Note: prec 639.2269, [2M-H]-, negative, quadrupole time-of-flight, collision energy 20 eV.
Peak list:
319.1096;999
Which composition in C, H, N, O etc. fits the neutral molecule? C16H17FN2O4. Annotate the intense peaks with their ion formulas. 319.1096 C16H16FN2O4-.
